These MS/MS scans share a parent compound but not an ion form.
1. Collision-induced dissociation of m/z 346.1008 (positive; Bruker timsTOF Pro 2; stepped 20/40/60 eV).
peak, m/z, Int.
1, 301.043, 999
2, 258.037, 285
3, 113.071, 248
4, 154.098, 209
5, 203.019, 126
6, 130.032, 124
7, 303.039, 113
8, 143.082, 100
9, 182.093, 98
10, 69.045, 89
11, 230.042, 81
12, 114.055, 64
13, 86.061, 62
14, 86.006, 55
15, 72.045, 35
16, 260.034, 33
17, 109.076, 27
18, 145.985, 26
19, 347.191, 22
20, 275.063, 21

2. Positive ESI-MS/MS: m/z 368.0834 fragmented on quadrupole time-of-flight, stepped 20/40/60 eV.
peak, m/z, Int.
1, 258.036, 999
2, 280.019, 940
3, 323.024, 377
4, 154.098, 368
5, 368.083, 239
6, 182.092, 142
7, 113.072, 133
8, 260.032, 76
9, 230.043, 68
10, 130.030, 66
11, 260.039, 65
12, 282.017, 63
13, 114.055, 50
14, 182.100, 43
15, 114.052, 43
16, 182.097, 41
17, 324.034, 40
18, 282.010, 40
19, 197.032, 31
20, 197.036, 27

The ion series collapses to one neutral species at 345.0935 from 346.1008 as [M+H]+, 345.0942 from 368.0834 as [M+Na]+.
Q: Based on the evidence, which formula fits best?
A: C12H19N5O3S2
Q: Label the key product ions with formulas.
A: from the [M+Na]+ precursor, 323.024 C10H12N4NaO3S2+; 280.019 C9H11N3NaO2S2+; 258.036 C9H12N3O2S2+; 114.055 C5H8NO2+; 113.072 C5H9N2O+
Q: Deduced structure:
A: CC(Sc1nnc(N2CCOCC2)s1)C(=O)NC(=O)NCC
